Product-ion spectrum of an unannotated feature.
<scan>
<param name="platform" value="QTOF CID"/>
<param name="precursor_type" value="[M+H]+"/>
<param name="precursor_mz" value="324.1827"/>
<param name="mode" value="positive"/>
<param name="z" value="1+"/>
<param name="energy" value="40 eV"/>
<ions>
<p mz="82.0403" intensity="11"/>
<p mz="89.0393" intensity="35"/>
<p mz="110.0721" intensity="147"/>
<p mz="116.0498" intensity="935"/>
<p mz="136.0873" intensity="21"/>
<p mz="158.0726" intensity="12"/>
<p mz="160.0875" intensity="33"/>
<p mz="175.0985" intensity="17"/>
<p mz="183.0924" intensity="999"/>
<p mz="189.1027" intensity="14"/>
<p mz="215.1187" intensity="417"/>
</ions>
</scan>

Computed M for [M+H]+: 324.1827 - 1.0073 = 323.1754
The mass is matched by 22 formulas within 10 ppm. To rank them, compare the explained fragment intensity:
C15H22FN5O2 -1.0 ppm, 100%
C18H21N5O +2.5 ppm, 100%
C16H26N3O2P -2.6 ppm, 62%
C15H25N5OS -7.9 ppm, 62%
Parsimony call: C18H21N5O (+2.5 ppm, RDBE 11) beats C15H22FN5O2, which covers the fragments equally but needs more heteroatom kinds.
Assign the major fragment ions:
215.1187 C13H15N2O+, loss of C5H7N3
183.0924 C12H11N2+, loss of C6H11N3O
116.0498 C8H6N+, loss of C10H16N4O
110.0721 C5H8N3+, loss of C13H14N2O
89.0393 C7H5+, loss of C11H17N5O
Observed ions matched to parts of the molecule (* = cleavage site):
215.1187 *C1CC(OC)CN1Cc1cccc(C#N)c1
183.0924 *C1CC(*)N(Cc2cccc(C#N)c2)C1
116.0498 *Cc1cccc(C#N)c1
110.0721 *c1nc(C2CC2)n[nH]1
Our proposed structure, COC1CC(c2nc(C3CC3)n[nH]2)N(Cc2cccc(C#N)c2)C1, matches the formula C18H21N5O.
